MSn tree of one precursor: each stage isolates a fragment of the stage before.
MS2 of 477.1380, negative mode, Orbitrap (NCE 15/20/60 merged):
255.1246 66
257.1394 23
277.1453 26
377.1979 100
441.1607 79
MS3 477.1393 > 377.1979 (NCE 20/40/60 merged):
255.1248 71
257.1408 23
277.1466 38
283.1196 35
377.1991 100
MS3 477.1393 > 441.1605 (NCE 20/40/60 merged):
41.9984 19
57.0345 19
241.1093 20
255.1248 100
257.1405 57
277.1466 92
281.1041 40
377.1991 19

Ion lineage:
C19H27ClFN4O5S- -(ClHO2S)-> C19H26FN4O3-
C19H27ClFN4O5S- -(ClH)-> C19H26FN4O5S-
{"adduct": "[M+Cl]-", "formula": "C19H27FN4O5S", "smiles": "CN1c2cc(F)c(NC(=O)C3CCCN(C(=O)OC(C)(C)C)C3)cc2N(C)S1(=O)=O"}
